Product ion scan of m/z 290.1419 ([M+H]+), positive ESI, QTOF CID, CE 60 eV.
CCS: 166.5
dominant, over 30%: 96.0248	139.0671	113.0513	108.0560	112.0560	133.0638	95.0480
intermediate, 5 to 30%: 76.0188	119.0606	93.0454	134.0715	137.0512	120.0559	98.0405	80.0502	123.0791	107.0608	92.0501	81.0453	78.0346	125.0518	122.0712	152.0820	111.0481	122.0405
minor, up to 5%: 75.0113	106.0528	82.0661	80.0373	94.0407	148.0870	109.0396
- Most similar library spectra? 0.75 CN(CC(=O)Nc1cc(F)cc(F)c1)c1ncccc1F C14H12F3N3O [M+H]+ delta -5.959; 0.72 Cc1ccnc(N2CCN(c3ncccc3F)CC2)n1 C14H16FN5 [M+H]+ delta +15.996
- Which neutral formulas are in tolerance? C14H16FN5O (+2.5 ppm), C12H21FN3O2P (-3.2 ppm), C10H21F2NO6 (+3.2 ppm), C15H25Cl2N (-6.2 ppm), C11H20FN5OS (-9.1 ppm); 20 CHNOPSFCl formulas within 10 ppm
- Neutral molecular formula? C14H16FN5O
- Which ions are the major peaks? 139.0671 C7H8FN2+, 137.0512 C7H6FN2+, 134.0715 C7H8N3+, 120.0559 C6H6N3+, 119.0606 C7H7N2+, 113.0513 C5H6FN2+, 108.0560 C5H6N3+, 96.0248 C5H3FN+
- Rings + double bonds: 9
- Predicted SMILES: OCc1ccnc(N2CCN(c3ncccc3F)CC2)n1
